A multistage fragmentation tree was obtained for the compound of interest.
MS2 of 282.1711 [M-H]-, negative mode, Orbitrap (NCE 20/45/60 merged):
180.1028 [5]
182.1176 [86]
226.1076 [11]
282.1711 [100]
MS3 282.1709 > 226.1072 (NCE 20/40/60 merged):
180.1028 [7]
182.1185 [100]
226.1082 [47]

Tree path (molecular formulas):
C15H24NO4- -(C4H8)-> C11H16NO4-
FORMULA	C15H25NO4
SMILES	CC(C)(C)OC(=O)N1CCC2(CCC(C(=O)O)CC2)C1
